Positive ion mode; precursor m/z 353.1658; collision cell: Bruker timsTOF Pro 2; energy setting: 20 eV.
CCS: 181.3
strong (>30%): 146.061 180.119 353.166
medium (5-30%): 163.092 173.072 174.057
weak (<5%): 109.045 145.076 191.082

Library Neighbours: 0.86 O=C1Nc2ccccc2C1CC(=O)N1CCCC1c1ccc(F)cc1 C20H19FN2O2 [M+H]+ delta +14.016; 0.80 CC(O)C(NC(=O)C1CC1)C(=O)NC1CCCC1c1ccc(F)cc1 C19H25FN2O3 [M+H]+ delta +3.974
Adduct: [M+H]+
Neutral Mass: 352.1587
Formula: C21H21FN2O2
Precursor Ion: C21H22FN2O2+
Smiles: c1cccc2c1NC(=O)C2CC(=O)NC1CCC(c2cccc(F)c2)C1
